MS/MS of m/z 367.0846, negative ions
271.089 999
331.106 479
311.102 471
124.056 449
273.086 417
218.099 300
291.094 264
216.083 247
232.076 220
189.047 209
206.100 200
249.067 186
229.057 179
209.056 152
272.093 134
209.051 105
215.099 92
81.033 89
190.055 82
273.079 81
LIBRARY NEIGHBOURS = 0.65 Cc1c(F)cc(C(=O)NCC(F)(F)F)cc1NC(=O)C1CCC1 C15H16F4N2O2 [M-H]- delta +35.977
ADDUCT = [M+Cl]-
FORMULA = C15H16F4N2O2
PRECURSOR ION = C15H16ClF4N2O2-
FRAGMENTS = 331.106 C15H15F4N2O2-; 311.102 C15H14F3N2O2-; 291.094 C15H13F2N2O2-; 271.089 C15H12FN2O2-; 216.083 C13H11FNO-; 215.099 C13H12FN2-; 189.047 C10H6FN2O-; 124.056 C7H7FN-
SMILES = Cc1c(F)cc(C(=O)NCC(F)(F)F)cc1NC(=O)C1CC1C
NAME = 3-fluoro-4-methyl-5-(2-methylcyclopropaneamido)-N-(2,2,2-trifluoroethyl)benzamide
INSTRUMENT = Bruker timsTOF Pro 2
COLLISION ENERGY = 40 eV
CCS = 246.0
